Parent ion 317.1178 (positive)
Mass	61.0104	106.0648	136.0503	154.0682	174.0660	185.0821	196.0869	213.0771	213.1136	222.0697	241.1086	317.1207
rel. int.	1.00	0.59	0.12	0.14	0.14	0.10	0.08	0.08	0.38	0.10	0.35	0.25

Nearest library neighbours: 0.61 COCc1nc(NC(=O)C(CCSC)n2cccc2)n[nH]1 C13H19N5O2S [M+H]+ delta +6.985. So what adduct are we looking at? [M+H]+. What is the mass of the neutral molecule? 316.1106. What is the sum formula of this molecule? C14H16N6OS. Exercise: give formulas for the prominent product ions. 154.0682 C8H12NS+; 106.0648 C7H8N+; 61.0104 C2H5S+. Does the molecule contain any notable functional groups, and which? amide, thioether, pyridine. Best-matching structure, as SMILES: c1cccn1C(CCSC)C(=O)Nc1ccn2nnnc2c1. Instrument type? Orbitrap ID-X. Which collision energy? NCE 20.
